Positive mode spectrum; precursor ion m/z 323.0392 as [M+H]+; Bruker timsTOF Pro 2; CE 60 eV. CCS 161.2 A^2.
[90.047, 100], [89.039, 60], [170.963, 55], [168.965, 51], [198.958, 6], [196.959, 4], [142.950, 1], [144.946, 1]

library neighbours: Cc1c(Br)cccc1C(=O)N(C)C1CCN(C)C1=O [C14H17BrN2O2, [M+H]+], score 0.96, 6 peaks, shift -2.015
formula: C14H15BrN2O2
fragments: 196.959 C8H6BrO+, 168.965 C7H6Br+, 90.047 C7H6+, 89.039 C7H5+
smiles: Cc1noc(C)c1N(C)C(=O)c1cccc(Br)c1C
name: 3-bromo-N-(3,5-dimethyl-1,2-oxazol-4-yl)-N,2-dimethylbenzamide
